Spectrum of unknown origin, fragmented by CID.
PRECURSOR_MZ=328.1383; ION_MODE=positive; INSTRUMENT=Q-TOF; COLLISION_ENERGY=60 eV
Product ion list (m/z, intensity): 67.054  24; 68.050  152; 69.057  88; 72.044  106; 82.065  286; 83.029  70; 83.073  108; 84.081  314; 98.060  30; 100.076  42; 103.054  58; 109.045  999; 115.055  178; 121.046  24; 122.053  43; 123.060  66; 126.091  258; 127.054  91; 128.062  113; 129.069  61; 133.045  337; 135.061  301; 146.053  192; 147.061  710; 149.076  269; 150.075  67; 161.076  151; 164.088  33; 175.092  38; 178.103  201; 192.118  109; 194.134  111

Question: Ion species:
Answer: [M+H]+
Question: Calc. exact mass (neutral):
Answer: 327.1304
Question: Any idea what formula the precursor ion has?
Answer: C16H23FNO3S+
Question: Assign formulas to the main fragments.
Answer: 149.076 C10H10F+; 147.061 C10H8F+; 135.061 C9H8F+; 133.045 C9H6F+; 126.091 C7H12NO+; 109.045 C7H6F+; 84.081 C5H10N+; 82.065 C5H8N+
Question: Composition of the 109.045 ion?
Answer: C7H6F+
Question: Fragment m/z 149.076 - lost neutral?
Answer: C6H13NO3S
Question: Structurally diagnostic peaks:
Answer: 109.045 = fluorobenzyl, 84.081 = tetrahydropyridinium (piperidine type)
Question: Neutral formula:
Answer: C16H22FNO3S
Question: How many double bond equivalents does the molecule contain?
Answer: 6
Question: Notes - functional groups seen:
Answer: amide; sulfone; benzene ring; piperidine; aryl fluoride
Question: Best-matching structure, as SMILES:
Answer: C1(Cc2cccc(F)c2)CCN(C(=O)CS(=O)(=O)CC)CC1
Question: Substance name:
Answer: 2-(ethanesulfonyl)-1-{4-[(3-fluorophenyl)methyl]piperidin-1-yl}ethan-1-one
